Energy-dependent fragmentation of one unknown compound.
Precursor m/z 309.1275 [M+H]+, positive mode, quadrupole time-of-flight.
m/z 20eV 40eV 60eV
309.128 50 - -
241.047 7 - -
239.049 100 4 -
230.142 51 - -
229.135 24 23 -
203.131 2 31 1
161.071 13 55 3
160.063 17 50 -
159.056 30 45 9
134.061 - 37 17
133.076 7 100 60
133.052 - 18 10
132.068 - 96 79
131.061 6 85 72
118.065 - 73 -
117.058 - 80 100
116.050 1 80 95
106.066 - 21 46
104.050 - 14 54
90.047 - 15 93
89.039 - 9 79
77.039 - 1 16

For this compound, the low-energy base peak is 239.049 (C10H11N2O3S+) and the high-energy base peak is 117.058 (C8H7N+).
{"formula": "C15H20N2O3S", "smiles": "CC(C(=O)Nc1cccc2c1CCN2S(C)(=O)=O)C1CC1", "name": "2-cyclopropyl-N-(1-methanesulfonyl-2,3-dihydro-1H-indol-4-yl)propanamide"}
